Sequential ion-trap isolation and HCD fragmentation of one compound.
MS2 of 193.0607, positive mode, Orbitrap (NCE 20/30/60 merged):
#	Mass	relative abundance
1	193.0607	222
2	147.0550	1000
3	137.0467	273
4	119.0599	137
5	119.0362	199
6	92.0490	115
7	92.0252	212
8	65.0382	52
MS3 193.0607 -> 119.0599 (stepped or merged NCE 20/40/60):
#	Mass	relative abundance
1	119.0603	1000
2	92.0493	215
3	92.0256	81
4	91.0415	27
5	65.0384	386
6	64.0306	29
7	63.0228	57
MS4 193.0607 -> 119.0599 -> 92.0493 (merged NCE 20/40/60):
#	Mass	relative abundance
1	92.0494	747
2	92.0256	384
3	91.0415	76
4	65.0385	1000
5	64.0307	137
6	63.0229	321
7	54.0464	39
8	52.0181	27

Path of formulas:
C9H9N2O3+ -(C2H2O3)-> C7H7N2+ -(CHN)-> C6H6N+
{"adduct": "[M+H]+", "formula": "C9H8N2O3", "smiles": "O=C(O)Cn1[nH]c2ccccc2c1=O"}
